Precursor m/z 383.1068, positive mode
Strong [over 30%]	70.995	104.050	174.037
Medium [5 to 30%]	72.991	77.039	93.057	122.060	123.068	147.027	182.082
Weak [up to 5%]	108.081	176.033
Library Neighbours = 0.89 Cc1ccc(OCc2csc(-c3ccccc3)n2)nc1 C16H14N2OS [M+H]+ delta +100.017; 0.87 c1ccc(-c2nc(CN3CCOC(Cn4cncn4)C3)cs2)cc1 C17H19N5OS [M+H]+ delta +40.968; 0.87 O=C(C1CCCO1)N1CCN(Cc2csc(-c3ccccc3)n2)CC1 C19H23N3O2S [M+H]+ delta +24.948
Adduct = [M+H]+
Formula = C20H18N2O4S
Fragments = 182.082 C9H12NO3+, 174.037 C10H8NS+, 123.068 C7H9NO+, 122.060 C7H8NO+, 104.050 C7H6N+, 93.057 C6H7N+, 77.039 C6H5+, 72.991 C2HO3+
Name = 2-{3-methyl-4-[2-(2-phenyl-1,3-thiazol-4-yl)acetamido]phenoxy}acetic acid
Smiles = Cc1cc(OCC(=O)O)ccc1NC(=O)Cc1csc(-c2ccccc2)n1
Instrument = Bruker timsTOF Pro 2
Collision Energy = 60 eV
Ccs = 197.1
